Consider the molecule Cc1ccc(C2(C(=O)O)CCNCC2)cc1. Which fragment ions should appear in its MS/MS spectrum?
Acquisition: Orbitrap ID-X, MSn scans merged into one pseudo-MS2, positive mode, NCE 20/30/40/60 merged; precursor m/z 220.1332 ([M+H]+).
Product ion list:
      idx   Ion m/z    I(rel)
        1   42.0337        42
        2   56.0493        53
        3  105.0697         9
        4  117.0696         4
        5  119.0853         3
        6  145.1010        12
        7  174.1278       100
        8  220.1333        67
